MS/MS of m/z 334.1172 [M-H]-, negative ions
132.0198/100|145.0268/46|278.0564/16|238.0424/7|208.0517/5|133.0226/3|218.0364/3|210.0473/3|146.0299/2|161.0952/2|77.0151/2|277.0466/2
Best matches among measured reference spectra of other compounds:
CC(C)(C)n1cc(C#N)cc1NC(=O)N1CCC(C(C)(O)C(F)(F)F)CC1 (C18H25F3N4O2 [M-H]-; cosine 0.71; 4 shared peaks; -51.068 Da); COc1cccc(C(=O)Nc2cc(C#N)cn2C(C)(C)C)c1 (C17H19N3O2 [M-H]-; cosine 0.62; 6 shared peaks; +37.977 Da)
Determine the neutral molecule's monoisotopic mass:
335.1245
Formula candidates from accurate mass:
C17H16F3N3O (-0.2 ppm), C12H22F4NO3P (-8.6 ppm), C12H23ClN5O2P (-9.9 ppm); 59 CHNOPSFCl formulas within 10 ppm
What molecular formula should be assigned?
C17H16F3N3O
Which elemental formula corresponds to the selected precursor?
C17H15F3N3O-
Number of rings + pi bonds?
10
Structural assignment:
CC(C)(C)n1cc(C#N)cc1NC(=O)c1ccccc1C(F)(F)F
Which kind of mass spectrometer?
Bruker timsTOF Pro 2
Energy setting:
40 eV
CCS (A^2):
175.8
